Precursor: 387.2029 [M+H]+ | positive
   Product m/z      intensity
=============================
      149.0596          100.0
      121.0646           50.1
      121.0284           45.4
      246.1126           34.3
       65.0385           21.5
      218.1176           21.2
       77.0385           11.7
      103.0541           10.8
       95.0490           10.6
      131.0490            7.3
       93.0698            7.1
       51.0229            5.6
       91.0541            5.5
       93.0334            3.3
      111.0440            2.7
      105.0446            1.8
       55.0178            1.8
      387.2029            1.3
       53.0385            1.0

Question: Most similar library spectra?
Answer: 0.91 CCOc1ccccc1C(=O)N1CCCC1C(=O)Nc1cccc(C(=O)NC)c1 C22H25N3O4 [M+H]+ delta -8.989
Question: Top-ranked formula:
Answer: C20H26N4O4
Question: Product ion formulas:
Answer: 246.1126 C14H16NO3+; 149.0596 C9H9O2+; 121.0646 C8H9O+; 121.0284 C7H5O2+; 65.0385 C5H5+
Question: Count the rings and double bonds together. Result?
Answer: 10
Question: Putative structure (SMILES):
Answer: CCOc1ccccc1C(=O)N1CCCC1C(=O)Nc1cnn(CCOC)c1
Question: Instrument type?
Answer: Orbitrap ID-X, MSn scans merged into one pseudo-MS2
Question: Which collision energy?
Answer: NCE 15/20/40/60 merged
